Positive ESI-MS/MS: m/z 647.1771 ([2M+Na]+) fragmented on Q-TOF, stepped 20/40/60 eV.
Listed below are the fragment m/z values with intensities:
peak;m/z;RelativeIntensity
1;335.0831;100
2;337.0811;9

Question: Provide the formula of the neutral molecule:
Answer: C17H16N2O2S
